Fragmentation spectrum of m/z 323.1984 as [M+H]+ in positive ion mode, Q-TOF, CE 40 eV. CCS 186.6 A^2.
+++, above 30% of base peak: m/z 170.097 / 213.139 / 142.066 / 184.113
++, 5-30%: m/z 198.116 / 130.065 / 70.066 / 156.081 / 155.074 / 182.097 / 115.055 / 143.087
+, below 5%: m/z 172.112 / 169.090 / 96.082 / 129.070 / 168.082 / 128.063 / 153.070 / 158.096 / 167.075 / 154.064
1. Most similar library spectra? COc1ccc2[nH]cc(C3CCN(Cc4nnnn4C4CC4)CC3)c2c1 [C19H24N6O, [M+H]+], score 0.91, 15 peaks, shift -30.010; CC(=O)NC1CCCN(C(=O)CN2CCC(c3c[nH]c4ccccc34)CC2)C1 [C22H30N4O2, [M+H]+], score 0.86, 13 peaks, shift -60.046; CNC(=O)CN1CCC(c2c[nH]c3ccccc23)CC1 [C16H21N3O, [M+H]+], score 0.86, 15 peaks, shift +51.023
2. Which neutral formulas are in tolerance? C18H22N6 (+1.6 ppm), C14H27FN2O5 (+2.2 ppm), C10H26N8O2S (+3.7 ppm), C15H26N6S (-8.8 ppm); 24 CHNOPSFCl formulas within 10 ppm
3. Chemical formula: C18H22N6
4. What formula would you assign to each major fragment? 213.139 C14H17N2+, 170.097 C12H12N+, 142.066 C10H8N+
5. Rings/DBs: 11
6. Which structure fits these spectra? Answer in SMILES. c1ccc2c(C3CCN(Cc4nnnn4C4CC4)CC3)c[nH]c2c1
7. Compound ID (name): 3-{1-[(1-cyclopropyl-1H-1,2,3,4-tetrazol-5-yl)methyl]piperidin-4-yl}-1H-indole
